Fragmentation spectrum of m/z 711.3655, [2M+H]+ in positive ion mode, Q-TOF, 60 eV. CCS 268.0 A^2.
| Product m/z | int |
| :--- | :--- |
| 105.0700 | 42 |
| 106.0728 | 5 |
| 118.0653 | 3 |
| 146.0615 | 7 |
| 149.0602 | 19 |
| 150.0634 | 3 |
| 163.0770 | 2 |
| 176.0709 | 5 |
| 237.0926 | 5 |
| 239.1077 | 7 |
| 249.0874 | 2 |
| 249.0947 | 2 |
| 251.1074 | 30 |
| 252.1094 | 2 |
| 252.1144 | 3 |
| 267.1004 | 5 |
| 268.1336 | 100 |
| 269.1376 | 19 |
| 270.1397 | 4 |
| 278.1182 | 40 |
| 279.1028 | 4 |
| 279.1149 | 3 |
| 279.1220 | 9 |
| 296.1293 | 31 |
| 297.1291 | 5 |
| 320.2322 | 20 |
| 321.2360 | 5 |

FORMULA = C21H25NO4
GROUPS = amide; benzene ring
SMILES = CC(C)OCc1cccc(CNC(=O)Cc2ccc3c(c2)OCCO3)c1
NAME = 2-(2,3-dihydro-1,4-benzodioxin-6-yl)-N-({3-[(propan-2-yloxy)methyl]phenyl}methyl)acetamide
